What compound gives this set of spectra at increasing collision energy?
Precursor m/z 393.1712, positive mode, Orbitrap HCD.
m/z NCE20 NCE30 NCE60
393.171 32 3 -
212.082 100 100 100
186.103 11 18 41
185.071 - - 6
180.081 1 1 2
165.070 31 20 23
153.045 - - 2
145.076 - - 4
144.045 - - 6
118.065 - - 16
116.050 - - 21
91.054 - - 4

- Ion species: [M+H]+
- Assign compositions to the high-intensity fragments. 212.082 C12H10N3O+, 186.103 C11H12N3+, 165.070 C13H9+, 116.050 C8H6N+
- Assigned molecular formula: C25H20N4O
- What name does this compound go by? TrkA-IN-1
- Structure, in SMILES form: Cc1ncc(NC(=O)NC2c3ccccc3-c3ccccc32)c(-c2ccccc2)n1
